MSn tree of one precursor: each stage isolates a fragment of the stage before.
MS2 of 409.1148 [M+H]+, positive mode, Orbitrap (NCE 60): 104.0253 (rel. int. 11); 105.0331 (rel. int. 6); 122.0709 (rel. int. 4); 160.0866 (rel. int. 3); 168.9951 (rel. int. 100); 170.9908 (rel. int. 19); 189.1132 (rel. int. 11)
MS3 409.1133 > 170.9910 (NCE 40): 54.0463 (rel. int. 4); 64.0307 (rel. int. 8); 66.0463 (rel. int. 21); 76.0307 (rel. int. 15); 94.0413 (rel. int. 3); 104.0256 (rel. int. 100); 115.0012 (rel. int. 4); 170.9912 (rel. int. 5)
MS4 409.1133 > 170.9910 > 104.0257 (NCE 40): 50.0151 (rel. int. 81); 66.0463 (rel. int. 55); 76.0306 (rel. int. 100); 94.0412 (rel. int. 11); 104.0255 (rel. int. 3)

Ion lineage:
C18H19F2N4O3S+ -(C11H15FN4O)-> C7H4FO2S+ -(FOS)-> C7H4O+
{"formula": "C18H18F2N4O3S", "smiles": "O=C(c1ccccc1S(=O)(=O)C(F)F)N1CC2CN(c3cnccn3)CC2C1"}
